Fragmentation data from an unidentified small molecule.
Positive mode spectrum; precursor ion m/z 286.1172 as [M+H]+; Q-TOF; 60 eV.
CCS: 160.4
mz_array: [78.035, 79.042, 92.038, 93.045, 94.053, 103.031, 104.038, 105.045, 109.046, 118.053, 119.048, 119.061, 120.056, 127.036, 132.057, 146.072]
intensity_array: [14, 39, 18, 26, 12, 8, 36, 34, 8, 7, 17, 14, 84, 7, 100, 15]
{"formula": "C13H14F3N3O", "smiles": "N#Cc1cnccc1N1CCCC(O)(C(F)(F)F)CC1", "name": "4-[4-hydroxy-4-(trifluoromethyl)azepan-1-yl]pyridine-3-carbonitrile"}
